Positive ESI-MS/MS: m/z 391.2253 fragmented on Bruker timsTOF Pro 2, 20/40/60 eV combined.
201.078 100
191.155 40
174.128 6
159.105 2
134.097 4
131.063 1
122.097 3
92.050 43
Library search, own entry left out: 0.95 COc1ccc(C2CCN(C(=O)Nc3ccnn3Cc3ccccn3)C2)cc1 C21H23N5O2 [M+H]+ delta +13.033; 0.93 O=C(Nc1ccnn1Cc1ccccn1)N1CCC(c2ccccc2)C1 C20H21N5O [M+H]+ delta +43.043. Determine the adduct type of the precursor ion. [M+H]+. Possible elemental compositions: C14H30F4N6S (-2.2 ppm), C22H26N6O (+3.1 ppm), C27H28F2 (+5.4 ppm); 63 CHNOPSFCl formulas within 10 ppm. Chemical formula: C22H26N6O. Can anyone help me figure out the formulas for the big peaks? 201.078 C10H9N4O+, 191.155 C12H19N2+, 92.050 C6H6N+. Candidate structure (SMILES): c12ccccc1N(C)CC(CC)N(C(=O)Nc1ccnn1Cc1ccccn1)C2.
